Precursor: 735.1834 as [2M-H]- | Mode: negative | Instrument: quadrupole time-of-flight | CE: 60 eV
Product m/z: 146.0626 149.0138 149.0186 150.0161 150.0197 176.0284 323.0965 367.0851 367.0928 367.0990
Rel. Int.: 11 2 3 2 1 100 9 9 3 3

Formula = C18H16N4O3S
Precursor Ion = C36H31N8O6S2-
Smiles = O=C(O)c1cccc(C(=O)N2CCN(c3ncnc4sccc34)CC2)c1
